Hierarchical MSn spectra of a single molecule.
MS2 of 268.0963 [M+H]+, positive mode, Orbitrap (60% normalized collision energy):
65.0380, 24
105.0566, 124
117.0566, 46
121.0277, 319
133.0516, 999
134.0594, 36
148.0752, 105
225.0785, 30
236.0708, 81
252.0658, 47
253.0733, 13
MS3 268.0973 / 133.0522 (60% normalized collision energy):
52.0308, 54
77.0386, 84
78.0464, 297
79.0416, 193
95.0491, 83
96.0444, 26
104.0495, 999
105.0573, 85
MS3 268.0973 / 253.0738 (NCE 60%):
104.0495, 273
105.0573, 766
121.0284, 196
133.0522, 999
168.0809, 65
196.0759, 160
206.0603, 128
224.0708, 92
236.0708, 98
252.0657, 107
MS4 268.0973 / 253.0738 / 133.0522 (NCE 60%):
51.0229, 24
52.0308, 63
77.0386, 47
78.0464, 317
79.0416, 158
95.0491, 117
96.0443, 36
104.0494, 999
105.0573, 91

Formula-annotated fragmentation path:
C16H14NO3+, minus CH3 gives C15H11NO3+
Neutral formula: C16H13NO3
Pathway, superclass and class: Shikimates and Phenylpropanoids; Flavonoids
Give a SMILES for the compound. COc1cccc(-c2cc(=O)c3ccccc3o2)c1N
Any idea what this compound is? 2-(2-amino-3-methoxyphenyl)-4H-1-benzopyran-4-one
